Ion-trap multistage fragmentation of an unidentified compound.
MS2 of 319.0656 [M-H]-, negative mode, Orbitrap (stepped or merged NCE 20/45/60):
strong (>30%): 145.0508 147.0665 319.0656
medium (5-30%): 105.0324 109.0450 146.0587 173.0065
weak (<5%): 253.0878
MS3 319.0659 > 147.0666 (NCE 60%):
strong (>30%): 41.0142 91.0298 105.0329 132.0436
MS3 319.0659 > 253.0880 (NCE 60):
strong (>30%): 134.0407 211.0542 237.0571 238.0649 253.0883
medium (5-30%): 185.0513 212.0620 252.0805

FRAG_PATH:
C14H12FN4O2S- -(C7H5FO2S)-> C7H7N4-
{"formula": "C14H13FN4O2S", "smiles": "n1c(C)nn2cccc(NS(=O)(=O)c3ccc(F)c(C)c3)c12", "name": "4-FLUORO-3-METHYL-N-{2-METHYL-[1,2,4]TRIAZOLO[1,5-A]PYRIDIN-8-YL}BENZENE-1-SULFONAMIDE"}
